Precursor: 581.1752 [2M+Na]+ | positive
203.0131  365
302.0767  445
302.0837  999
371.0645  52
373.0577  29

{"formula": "C14H17NO3S", "smiles": "C1Sc2ccccc2C1C(=O)N(CCC)CC(=O)O", "instrument": "Bruker timsTOF Pro 2", "collision_energy": "stepped 20/40/60 eV", "ccs": "222.0"}
